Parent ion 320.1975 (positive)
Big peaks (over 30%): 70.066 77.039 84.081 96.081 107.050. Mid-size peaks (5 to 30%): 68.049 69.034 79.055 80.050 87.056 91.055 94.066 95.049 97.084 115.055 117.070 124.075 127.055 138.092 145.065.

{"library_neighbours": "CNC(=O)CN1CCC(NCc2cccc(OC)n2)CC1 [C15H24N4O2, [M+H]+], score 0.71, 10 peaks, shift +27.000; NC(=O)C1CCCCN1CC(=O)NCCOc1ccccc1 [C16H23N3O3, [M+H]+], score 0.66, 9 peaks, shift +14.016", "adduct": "[M+H]+", "formula": "C17H25N3O3", "fragments": "107.050 C7H7O+, 96.081 C6H10N+, 84.081 C5H10N+, 77.039 C6H5+, 70.066 C4H8N+", "smiles": "C1CN(CC(N)=O)CCC1NC(=O)CCCOc1ccccc1", "instrument": "Bruker timsTOF Pro 2", "collision_energy": "60 eV", "ccs": "174.3"}
